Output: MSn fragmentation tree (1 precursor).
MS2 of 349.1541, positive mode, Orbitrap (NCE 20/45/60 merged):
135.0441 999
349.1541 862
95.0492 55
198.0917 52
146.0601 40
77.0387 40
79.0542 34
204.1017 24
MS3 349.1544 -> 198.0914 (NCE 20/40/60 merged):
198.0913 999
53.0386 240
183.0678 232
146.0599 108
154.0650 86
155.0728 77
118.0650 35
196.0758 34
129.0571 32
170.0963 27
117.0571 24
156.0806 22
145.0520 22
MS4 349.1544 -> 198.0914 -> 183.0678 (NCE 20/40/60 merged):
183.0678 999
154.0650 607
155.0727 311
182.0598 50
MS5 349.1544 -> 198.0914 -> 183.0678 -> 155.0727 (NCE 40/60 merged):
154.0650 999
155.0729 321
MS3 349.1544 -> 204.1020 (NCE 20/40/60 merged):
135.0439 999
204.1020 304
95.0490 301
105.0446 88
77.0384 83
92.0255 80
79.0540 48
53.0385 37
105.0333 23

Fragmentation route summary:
C21H21N2O3+ -(C8H9NO2)-> C13H12NO+ -(CH3)-> C12H9NO+ -(CO)-> C11H9N+
C21H21N2O3+ -(C9H7NO)-> C12H14NO2+
Question: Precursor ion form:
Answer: [M+H]+
Question: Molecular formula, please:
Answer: C21H20N2O3
Question: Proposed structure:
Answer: c1ccc(OC2CCN(C(=O)c3ccccc3OC)C2)c2ncccc12
